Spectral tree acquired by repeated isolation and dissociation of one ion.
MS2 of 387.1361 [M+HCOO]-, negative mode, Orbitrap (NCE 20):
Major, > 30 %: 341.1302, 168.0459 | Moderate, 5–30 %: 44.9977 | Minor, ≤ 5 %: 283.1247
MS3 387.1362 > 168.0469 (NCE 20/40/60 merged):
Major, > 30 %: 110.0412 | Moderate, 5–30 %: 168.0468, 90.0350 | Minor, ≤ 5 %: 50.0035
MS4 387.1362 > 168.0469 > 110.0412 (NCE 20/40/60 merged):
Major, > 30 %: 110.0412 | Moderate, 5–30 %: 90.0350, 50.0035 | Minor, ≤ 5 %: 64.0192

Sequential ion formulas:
C20H20FN2O5- -(C12H13NO3)-> C8H7FNO2- -(C2H2O2)-> C6H5FN-
Formula: C19H19FN2O3
Smiles: O=C(COc1ccc(F)cc1)NC1CCC(=O)NC1c1ccccc1
Name: rac-2-(4-fluorophenoxy)-N-[(2R,3S)-6-oxo-2-phenylpiperidin-3-yl]acetamide
